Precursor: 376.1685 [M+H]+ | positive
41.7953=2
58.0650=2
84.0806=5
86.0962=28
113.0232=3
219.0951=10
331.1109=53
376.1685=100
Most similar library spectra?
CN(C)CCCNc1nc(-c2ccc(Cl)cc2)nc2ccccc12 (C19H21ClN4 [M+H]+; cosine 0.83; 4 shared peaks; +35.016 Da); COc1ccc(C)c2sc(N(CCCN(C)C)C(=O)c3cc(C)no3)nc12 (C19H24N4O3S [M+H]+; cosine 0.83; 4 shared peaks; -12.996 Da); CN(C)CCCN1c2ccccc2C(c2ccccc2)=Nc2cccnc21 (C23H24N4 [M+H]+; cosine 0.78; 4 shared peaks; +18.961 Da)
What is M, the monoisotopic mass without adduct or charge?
375.1617
Possible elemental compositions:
C14H32Cl2N3O2P (+0.8 ppm), C14H26ClN7OS (+1.1 ppm), C19H25N3O3S (-1.2 ppm), C19H22F5NO (-2.5 ppm), C14H28F3N3OS2 (-3.6 ppm); 41 CHNOPSFCl formulas within 5 ppm
Write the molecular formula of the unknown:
C19H25N3O3S
Exercise: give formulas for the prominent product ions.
331.1109 C17H19N2O3S+; 219.0951 C12H15N2S+; 113.0232 C5H5O3+; 86.0962 C5H12N+; 84.0806 C5H10N+
Structure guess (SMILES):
Cc1cc(C)c2nc(N(CCCN(C)C)C(=O)C3=COCCO3)sc2c1
Instrument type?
Orbitrap ID-X
Collision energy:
NCE 20
